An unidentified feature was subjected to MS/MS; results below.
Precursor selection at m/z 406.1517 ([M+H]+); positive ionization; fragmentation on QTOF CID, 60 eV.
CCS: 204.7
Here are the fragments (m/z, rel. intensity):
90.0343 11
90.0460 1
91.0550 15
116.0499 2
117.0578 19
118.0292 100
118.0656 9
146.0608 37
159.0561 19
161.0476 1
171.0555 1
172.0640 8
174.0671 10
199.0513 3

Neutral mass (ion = [M+H]+): 406.1517 - 1.0073 = 405.1444 Da.
Got 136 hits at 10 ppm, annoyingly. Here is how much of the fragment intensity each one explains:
C18H20FN5O5 -1.0 ppm, 100%
C21H19N5O4 +1.8 ppm, 100%
C19H24N3O5P -2.3 ppm, 100%
Result: C21H19N5O4 (+1.8 ppm, RDBE 15). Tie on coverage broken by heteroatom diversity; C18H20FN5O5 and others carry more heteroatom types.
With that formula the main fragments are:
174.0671 C9H8N3O+, loss of C12H12N2O3
159.0561 C9H7N2O+, loss of C12H13N3O3
146.0608 C9H8NO+, loss of C12H12N4O3
118.0656 C8H8N+, loss of C13H12N4O4
117.0578 C8H7N+, loss of C13H13N4O4
Cleavage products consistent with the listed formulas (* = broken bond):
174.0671 *C(=O)c1ccc2c(c1)nnn2CC
159.0561 *Nc1ccc(O*)c2ncccc12
146.0608 *Oc1ccc(*)c2cccnc12
Structure: CCn1nnc2cc(C(=O)Nc3ccc(OCC(=O)OC)c4ncccc34)ccc21 (C21H19N5O4).
